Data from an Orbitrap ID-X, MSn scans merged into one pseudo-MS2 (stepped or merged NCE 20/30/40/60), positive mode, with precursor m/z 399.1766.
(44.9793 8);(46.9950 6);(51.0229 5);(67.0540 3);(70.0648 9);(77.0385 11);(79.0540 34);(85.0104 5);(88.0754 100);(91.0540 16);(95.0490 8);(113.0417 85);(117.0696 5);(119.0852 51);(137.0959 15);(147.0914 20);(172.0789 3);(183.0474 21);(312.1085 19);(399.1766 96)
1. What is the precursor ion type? [M+H]+
2. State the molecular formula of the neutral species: C19H30N2O3S2
3. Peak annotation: 312.1085 C15H22NO2S2+; 183.0474 C9H11O2S+; 137.0959 C9H13O+; 119.0852 C9H11+; 113.0417 C6H9S+; 88.0754 C4H10NO+; 77.0385 C6H5+; 70.0648 C4H8N+
4. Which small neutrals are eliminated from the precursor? C4H9NO (morpholine) to 312.1085
5. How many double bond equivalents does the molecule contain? 6
6. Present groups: tertiary amine, sulfonamide, thioether, benzene ring, morpholine
7. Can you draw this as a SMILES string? Cc1cc(C)c(S(=O)(=O)NCC2(N3CCOCC3)CCSCC2)cc1C
